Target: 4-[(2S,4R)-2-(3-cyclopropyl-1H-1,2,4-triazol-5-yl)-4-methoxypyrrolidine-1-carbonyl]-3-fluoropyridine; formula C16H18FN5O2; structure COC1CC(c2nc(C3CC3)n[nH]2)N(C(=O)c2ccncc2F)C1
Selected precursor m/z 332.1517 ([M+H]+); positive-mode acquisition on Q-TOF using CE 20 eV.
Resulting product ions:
high [over 30%] | 197.073 [C9H10FN2O2+], 332.153 [C16H19FN5O2+]
mid [5 to 30%] | 136.088, 160.088, 300.126 [C15H15FN5O+]
low [up to 5%] | 124.020 [C6H3FNO+], 312.147 [C16H18N5O2+]
